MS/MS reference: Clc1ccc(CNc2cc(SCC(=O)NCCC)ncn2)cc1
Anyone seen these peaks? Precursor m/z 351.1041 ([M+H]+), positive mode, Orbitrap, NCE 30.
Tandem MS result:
125.0153:32[C7H6Cl+] 264.0355:6[C12H11ClN3S+] 292.0307:100[C13H11ClN3OS+] 351.1040:3[C16H20ClN4OS+]
